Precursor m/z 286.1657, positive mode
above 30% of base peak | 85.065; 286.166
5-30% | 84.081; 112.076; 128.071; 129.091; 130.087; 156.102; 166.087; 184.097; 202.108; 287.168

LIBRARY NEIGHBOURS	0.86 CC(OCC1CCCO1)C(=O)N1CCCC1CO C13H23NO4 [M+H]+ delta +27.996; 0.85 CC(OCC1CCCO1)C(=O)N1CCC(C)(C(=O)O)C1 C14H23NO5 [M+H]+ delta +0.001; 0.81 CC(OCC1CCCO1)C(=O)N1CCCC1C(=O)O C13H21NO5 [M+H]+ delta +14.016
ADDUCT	[M+H]+
CANDIDATE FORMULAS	C10H19F4N5 (+2.7 ppm), C14H23NO5 (+2.8 ppm), C9H24ClN5O3 (+5.8 ppm), C13H24N3O2P (-7.7 ppm), C14H24ClN3O (-8.3 ppm); 14 CHNOPSFCl formulas within 10 ppm
FORMULA	C14H23NO5
FRAGMENTS	202.108 C9H16NO4+; 130.087 C6H12NO2+; 85.065 C5H9O+
SMILES	CC(OCC1CCCO1)C(=O)N1CCCC(C(=O)O)C1
NAME	1-{2-[(oxolan-2-yl)methoxy]propanoyl}piperidine-3-carboxylic acid
INSTRUMENT	Bruker timsTOF Pro 2
COLLISION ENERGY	20/40/60 eV combined
CCS	161.7
